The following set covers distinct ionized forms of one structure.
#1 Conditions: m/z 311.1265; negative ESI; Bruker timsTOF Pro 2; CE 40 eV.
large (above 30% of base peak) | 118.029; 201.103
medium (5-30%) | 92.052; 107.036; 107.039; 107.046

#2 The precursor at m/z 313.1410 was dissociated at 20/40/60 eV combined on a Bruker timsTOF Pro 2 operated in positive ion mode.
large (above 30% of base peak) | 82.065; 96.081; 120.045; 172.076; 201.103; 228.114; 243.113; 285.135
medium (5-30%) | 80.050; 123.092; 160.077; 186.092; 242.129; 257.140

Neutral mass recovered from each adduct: 312.1338 from 311.1265 as [M-H]-, 312.1337 from 313.1410 as [M+H]+.
Q: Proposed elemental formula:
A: C15H16N6O2
Q: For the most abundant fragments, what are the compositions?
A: from the [M+H]+ precursor, 243.113 C14H15N2O2+, 201.103 C12H13N2O+, 172.076 C11H10NO+, 120.045 C7H6NO+, 82.065 C5H8N+
Q: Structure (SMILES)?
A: O=C(Cn1cnnn1)N1CCC(c2nc3ccccc3o2)CC1
Q: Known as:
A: 1-[4-(1,3-benzoxazol-2-yl)piperidin-1-yl]-2-(1H-1,2,3,4-tetrazol-1-yl)ethan-1-one
